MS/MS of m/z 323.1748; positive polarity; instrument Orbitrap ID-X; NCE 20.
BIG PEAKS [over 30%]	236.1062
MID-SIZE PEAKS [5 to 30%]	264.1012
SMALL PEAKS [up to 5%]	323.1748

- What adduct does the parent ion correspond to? [M+H]+
- Neutral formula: C20H22N2O2
- Main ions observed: 264.1012 C17H14NO2+, 236.1062 C16H14NO+
- Neutral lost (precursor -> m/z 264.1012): C3H9N
- Chemotaxonomic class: Organic acids and derivatives > Carboxylic acids and derivatives > Amino acids, peptides, and analogues
- Candidate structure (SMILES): CC(C)NC(=O)C(Cc1ccccc1)N1Cc2ccccc2C1=O
